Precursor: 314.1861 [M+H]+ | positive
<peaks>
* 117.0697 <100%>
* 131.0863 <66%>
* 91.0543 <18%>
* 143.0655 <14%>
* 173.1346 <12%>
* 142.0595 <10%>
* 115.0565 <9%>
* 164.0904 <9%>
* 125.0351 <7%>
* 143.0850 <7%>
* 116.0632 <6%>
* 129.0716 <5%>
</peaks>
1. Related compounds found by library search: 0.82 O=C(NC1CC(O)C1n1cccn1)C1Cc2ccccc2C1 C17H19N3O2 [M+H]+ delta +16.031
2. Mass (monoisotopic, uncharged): 313.1790
3. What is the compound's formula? C18H23N3O2
4. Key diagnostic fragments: 91.0543 = benzyl/tropylium
5. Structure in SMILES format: Cc1nnc(CC(=O)NC2CC(C)(C)CCc3ccccc32)o1
6. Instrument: Bruker timsTOF Pro 2
7. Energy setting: 40 eV
8. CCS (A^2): 242.3
